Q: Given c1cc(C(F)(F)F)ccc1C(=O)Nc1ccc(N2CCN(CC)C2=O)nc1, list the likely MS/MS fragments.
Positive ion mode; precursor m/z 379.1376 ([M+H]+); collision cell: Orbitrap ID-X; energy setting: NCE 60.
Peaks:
+++ > 30 %: 137.0708, 173.0208, 308.1006
++ 5–30 %: 44.0495, 72.0806, 107.0602, 134.0711, 135.0552, 135.0789, 162.0661, 265.0583, 306.0850, 379.1372
+ ≤ 5 %: 108.0680, 205.1084, 361.1265
